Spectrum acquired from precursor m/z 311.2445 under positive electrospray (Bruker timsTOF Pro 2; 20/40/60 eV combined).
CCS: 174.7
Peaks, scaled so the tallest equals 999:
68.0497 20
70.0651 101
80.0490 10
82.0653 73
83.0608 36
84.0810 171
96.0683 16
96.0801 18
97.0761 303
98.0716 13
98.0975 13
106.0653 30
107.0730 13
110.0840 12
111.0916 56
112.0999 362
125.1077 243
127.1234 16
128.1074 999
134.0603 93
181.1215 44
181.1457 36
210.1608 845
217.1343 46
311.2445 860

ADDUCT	[M+H]+
FORMULA	C16H30N4O2
RDBE	4
SMILES	C1(NC(=O)CN2CCN(CCN3CCOCC3C)CC2)CC1
